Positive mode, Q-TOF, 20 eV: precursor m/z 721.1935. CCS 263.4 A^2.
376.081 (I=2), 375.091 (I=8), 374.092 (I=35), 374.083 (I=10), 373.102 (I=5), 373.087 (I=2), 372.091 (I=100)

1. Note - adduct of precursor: [2M+Na]+
2. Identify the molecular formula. C17H20ClN3OS
